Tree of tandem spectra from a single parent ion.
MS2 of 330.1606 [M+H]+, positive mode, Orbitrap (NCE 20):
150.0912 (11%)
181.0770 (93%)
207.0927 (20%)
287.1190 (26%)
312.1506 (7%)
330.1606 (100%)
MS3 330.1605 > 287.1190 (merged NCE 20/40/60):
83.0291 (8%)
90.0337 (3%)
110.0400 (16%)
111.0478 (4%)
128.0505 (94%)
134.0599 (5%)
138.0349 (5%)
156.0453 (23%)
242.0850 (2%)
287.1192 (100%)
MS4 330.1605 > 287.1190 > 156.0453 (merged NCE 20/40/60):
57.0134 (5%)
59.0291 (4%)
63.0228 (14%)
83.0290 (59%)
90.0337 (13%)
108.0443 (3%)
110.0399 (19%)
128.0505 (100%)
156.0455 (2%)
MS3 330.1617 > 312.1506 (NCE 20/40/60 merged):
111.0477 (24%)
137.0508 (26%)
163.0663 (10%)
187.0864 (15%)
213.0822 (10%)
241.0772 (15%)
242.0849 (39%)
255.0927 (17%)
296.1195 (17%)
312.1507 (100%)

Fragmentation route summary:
C18H21FN3O2+ -(C2H5N)-> C16H16FN2O2+
C18H21FN3O2+ -(H2O)-> C18H19FN3O+
Formula: C18H20FN3O2
Smiles: c1cc(F)c(C)nc1C(=O)N1CCN(c2ccccc2OC)CC1
